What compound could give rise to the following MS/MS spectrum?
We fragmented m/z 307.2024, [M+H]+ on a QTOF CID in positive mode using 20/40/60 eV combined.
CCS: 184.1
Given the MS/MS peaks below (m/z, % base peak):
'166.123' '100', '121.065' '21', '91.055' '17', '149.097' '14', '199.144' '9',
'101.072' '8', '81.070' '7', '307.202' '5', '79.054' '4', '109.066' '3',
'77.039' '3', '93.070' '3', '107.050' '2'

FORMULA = C17H26N2O3
SMILES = Cc1cccc(OCC(C)NC(=O)NC2CCC(O)CC2)c1
